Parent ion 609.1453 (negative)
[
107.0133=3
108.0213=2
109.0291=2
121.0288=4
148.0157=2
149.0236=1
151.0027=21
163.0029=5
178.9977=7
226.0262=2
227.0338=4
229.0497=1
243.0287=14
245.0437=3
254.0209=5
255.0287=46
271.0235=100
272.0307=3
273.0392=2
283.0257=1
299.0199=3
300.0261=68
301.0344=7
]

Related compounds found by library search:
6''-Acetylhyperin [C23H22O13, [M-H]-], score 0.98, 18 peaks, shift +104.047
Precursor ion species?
[M-H]-
What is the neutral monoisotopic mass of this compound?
610.1534
Molecular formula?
C27H30O16
Predicted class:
Flavonoids / Flavonoid glycosides
NPClassifier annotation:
Shikimates and Phenylpropanoids > Flavonoids > Flavonols
Functional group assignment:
phenol, alcohol, glycoside, benzene ring
Name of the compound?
RUTIN
Deduced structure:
CC1OC(OCC2OC(Oc3c(-c4ccc(O)c(O)c4)oc4cc(O)cc(O)c4c3=O)C(O)C(O)C2O)C(O)C(O)C1O
Known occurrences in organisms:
Hypericum perforatum, Styphnolobium japonicum, Vitis vinifera and 667 more
MS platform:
Orbitrap ID-X
Which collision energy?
NCE 60
